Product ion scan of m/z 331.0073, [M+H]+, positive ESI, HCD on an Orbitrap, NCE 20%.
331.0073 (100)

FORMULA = C15H11BrN2O2
RDBE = 11
GROUPS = amide, benzene ring, pyridine, furan, aryl bromide
SMILES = Cc1c(C(=O)Nc2cccnc2)oc2ccc(Br)cc12
